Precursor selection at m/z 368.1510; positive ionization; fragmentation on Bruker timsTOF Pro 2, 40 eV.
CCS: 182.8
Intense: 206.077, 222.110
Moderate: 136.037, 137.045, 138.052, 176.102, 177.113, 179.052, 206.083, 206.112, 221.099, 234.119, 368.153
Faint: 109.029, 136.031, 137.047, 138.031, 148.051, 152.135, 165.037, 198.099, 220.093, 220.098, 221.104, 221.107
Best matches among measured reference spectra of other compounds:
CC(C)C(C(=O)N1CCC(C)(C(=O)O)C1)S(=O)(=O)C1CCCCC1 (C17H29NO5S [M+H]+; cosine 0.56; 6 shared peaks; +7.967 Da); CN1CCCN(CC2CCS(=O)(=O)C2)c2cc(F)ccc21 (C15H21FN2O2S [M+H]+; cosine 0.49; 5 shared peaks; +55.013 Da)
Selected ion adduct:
[M+Na]+
Formula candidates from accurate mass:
C16H27NO5S (+2.3 ppm), C9H25ClFN9S (-2.4 ppm), C14H24FN5O2S (-4.9 ppm), C20H19N5O (+8.2 ppm); 47 CHNOPSFCl formulas within 10 ppm
Elemental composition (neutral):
C16H27NO5S
Precursor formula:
C16H27NNaO5S+
Label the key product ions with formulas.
222.110 C10H17NNaO3+, 206.077 C9H13NNaO3+, 138.052 C5H9NNaO2+, 137.047 C7H7NO2+, 136.037 C5H7NNaO2+
Structure, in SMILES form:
CC(C)C(C(=O)N1CCC(C(=O)O)C1)S(=O)(=O)C1CCCCC1
